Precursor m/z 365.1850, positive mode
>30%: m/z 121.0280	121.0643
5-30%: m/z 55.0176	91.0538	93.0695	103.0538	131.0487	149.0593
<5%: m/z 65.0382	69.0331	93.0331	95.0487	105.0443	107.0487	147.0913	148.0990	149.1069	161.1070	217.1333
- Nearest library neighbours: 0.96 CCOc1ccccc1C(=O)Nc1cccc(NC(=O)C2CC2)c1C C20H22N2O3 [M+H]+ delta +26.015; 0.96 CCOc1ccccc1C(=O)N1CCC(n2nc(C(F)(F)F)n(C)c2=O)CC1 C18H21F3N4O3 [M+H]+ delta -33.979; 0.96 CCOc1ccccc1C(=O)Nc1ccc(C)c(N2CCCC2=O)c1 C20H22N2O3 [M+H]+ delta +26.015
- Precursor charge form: [M+H]+
- Empirical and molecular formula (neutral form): C22H24N2O3
- Which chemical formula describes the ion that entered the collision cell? C22H25N2O3+
- Key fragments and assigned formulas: 149.0593 C9H9O2+; 131.0487 C9H7O+; 121.0643 C8H9O+; 121.0280 C7H5O2+; 103.0538 C8H7+; 93.0695 C7H9+; 91.0538 C7H7+; 55.0176 C3H3O+
- Any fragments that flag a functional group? 91.0538 = benzyl/tropylium
- IHD? 12
- Proposed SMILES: CCOc1ccccc1C(=O)Nc1ccc2c(c1)CCCN2C(=O)C1CC1
- Instrument: Orbitrap ID-X
- Energy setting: NCE 60
